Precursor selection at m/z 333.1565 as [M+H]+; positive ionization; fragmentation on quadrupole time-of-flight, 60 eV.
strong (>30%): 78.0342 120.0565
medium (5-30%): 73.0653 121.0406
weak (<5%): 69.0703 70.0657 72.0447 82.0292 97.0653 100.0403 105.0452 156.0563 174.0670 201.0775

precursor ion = C16H21N4O4+
fragments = 120.0565 C6H6N3+, 82.0292 C4H4NO+, 78.0342 C5H4N+, 73.0653 C4H9O+
formula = C16H20N4O4
groups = carboxylic acid, amide, pyridine
smiles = CCC(C)(CC(=O)O)NC(=O)CCc1nc(-c2ccccn2)no1
